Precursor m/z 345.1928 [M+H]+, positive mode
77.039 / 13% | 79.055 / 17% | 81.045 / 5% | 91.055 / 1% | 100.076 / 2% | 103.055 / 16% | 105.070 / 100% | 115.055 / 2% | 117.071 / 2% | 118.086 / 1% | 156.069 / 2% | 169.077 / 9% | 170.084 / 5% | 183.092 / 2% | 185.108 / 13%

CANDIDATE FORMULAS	C15H25FN4O4 (-1.3 ppm), C18H24N4O3 (+2.0 ppm), C15H31ClF2N2S (-2.7 ppm); 43 CHNOPSFCl formulas within 10 ppm
FORMULA	C18H24N4O3
FRAGMENTS	105.070 C8H9+, 103.055 C8H7+, 79.055 C6H7+
DIAGNOSTIC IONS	77.039 = phenyl
SMILES	C1(O)CC(CO)N(C(=O)NCc2nccn2CCc2ccccc2)C1
INSTRUMENT	Bruker timsTOF Pro 2
COLLISION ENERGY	60 eV
CCS	182.6
